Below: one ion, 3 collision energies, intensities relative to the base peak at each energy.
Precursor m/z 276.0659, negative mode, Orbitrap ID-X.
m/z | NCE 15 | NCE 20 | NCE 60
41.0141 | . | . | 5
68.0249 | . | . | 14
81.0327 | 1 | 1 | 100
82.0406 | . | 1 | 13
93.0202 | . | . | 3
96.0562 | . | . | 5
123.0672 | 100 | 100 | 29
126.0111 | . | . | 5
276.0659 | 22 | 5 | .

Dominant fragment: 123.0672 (C5H7N4-) at low energy, 81.0327 (C3H3N3-) at high energy.
In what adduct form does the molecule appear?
[M-H]-
Write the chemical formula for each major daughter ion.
123.0672 C5H7N4-; 82.0406 C3H4N3-; 81.0327 C3H3N3-; 68.0249 C2H2N3-
Elemental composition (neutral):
C12H12ClN5O
Top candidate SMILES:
O=C(Nc1ccccc1Cl)N1CCn2cnnc2C1
